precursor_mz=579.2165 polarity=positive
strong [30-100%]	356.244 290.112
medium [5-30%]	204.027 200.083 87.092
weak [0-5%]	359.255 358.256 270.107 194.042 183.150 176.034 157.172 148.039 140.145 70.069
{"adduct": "[2M+H]+", "formula": "C12H14F3N3O2", "fragments": "204.027 C8H5F3NO2+; 87.092 C4H11N2+", "groups": "amide; primary amine; pyridine; pyrrolidine; trifluoromethyl", "smiles": "c1(=O)c(C(F)(F)F)cccn1CC(=O)N1CCC(N)C1", "instrument": "Bruker timsTOF Pro 2", "collision_energy": "20/40/60 eV combined", "ccs": "214.6"}
